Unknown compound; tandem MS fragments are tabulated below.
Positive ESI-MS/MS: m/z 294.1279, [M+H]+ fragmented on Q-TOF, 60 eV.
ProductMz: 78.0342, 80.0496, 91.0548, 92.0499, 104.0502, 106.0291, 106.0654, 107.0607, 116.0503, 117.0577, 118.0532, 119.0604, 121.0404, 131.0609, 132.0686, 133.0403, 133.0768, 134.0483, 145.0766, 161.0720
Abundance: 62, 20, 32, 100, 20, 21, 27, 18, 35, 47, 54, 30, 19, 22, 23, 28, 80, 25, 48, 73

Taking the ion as [M+H]+, the neutral mass is 294.1279 - 1.0073 = 293.1206 Da.
Of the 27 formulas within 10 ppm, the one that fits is C14H19N3O2S (+2.8 ppm, RDBE 7).
Reading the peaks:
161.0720 C9H9N2O+, loss of C5H11NOS
145.0766 C9H9N2+, loss of C5H11NO2S
133.0768 C8H9N2+, loss of C6H11NO2S
118.0532 C7H6N2+, loss of C7H14NO2S
78.0342 C5H4N+, loss of C9H16N2O2S
Proposed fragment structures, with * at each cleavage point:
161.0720 *c1cccnc1N1CCOCC1
78.0342 *c1cccnc1*
Hence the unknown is c1ccc(C(=O)N2CCSCC2)c(N2CCOCC2)n1, corresponding to C14H19N3O2S.
